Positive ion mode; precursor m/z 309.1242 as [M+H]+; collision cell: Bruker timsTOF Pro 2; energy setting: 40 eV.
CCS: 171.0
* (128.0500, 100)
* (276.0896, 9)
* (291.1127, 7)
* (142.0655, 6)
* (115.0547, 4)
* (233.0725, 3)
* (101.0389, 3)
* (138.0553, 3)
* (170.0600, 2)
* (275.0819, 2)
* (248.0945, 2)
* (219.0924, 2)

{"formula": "C18H16N2O3", "neutral_losses": "H2O (water) to 291.1127", "groups": "amide; methoxy; benzene ring; pyridine", "smiles": "COc1ccc(NC(=O)c2nccc3ccccc23)c(OC)c1"}
